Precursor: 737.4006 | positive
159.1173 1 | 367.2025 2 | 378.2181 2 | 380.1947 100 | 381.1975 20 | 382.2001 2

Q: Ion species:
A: [2M+Na]+
Q: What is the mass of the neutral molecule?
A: 357.2052
Q: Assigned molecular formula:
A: C20H27N3O3
Q: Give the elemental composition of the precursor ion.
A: C40H54N6NaO6+
Q: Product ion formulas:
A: 380.1947 C20H27N3NaO3+
Q: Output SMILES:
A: CCC(C)C(=O)N1CCC(OC)(c2nc(Cc3ccccc3)no2)CC1
Q: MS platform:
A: Bruker timsTOF Pro 2
Q: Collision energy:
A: stepped 20/40/60 eV
Q: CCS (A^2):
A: 263.7
